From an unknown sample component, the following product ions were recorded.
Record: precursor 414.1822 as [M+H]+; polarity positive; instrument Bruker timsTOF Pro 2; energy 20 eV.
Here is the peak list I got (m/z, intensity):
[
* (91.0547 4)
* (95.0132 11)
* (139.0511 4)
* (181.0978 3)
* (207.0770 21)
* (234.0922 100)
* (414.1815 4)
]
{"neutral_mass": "413.1739", "precursor_ion": "C25H24N3O3+", "fragments": "234.0922 C16H12NO+; 207.0770 C10H11N2O3+; 181.0978 C9H13N2O2+; 139.0511 C6H7N2O2+; 95.0132 C5H3O2+; 91.0547 C7H7+", "diagnostic_ions": "91.0547 = benzyl/tropylium", "formula": "C25H23N3O3", "rdbe": "16", "groups": "amide; benzene ring; indole; piperazine; furan", "smiles": "O=C(c1ccco1)N1CCN(C(=O)c2cc3ccccc3n2Cc2ccccc2)CC1"}
